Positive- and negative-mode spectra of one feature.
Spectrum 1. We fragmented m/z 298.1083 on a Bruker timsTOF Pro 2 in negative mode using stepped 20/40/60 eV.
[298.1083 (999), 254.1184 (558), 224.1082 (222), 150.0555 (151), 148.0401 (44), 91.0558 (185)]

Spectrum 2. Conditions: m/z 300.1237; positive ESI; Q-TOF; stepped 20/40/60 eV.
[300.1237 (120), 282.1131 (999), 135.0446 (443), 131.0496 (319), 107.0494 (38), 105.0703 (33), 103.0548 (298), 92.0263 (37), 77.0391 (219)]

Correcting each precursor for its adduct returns 299.1156 from 298.1083 as [M-H]-; 299.1164 from 300.1237 as [M+H]+.
Empirical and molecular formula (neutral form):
C17H17NO4
Top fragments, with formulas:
from the [M+H]+ precursor, 282.1131 C17H16NO3+; 135.0446 C8H7O2+; 131.0496 C9H7O+; 103.0548 C8H7+; 77.0391 C6H5+
Which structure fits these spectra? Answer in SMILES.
COc1ccc(C(=O)NCCc2cccc(C(=O)O)c2)cc1
